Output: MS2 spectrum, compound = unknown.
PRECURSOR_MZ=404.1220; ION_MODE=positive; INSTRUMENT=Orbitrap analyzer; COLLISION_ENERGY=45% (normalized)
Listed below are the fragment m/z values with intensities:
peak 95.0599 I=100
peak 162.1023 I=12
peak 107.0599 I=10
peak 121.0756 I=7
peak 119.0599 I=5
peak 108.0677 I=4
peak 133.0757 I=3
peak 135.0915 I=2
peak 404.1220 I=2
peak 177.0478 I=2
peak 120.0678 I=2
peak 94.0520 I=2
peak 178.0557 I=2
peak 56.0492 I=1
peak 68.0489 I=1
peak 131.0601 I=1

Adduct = [M+H]+
Neutral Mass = 403.1137
Precursor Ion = C18H22N5O2S2+
Fragments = 162.1023 C9H12N3+, 121.0756 C7H9N2+, 119.0599 C7H7N2+, 107.0599 C6H7N2+, 95.0599 C5H7N2+
Formula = C18H21N5O2S2
Rdbe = 11
Groups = aniline nitrogen; sulfonamide; pyridine; piperazine; thiophene; pyrazole
Smiles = CCn1nccc1-c1csc(S(=O)(=O)N2CCN(c3ccccn3)CC2)c1
Name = 1-{[4-(1-ETHYL-1H-PYRAZOL-5-YL)THIOPHEN-2-YL]SULFONYL}-4-(PYRIDIN-2-YL)PIPERAZINE
